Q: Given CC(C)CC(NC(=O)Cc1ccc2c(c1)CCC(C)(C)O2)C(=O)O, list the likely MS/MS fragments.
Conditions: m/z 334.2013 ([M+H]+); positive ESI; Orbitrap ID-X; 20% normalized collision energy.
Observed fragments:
86.0964; 48.8 [C5H12N+] | 132.1020; 100.0 [C6H14NO2+] | 175.1119; 73.8 [C12H15O+] | 288.1961; 14.2 [C18H26NO2+] | 334.2013; 12.8 [C19H28NO4+]
